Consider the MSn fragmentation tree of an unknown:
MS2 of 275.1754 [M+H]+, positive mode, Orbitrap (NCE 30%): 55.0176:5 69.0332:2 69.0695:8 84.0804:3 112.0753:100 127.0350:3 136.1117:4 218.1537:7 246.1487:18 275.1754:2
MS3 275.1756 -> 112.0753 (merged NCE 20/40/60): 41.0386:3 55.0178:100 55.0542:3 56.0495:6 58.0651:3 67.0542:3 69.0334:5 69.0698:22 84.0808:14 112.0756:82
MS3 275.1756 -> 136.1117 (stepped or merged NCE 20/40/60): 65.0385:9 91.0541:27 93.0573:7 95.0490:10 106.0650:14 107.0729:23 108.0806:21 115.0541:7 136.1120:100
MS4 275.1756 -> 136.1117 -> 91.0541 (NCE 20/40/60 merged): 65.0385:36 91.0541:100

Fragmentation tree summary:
C16H23N2O2+ -(C10H13NO)-> C6H10NO+
C16H23N2O2+ -(C7H9NO2)-> C9H14N+ -(C2H7N)-> C7H7+
Formula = C16H22N2O2
Smiles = CCc1cc(NC(=O)C2(C)CCC(=O)NC2)ccc1C
